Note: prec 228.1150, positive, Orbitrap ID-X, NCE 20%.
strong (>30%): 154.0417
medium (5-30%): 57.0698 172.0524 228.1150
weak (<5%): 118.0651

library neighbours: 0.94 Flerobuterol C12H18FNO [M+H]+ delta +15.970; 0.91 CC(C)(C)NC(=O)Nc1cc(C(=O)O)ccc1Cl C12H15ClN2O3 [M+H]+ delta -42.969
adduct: [M+H]+
formula: C12H18ClNO
diagnostic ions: 57.0698 = butyl cation
class: Benzenoids > Benzene and substituted derivatives > Halobenzenes
smiles: Clc1ccccc1C(O)CNC(C)(C)C
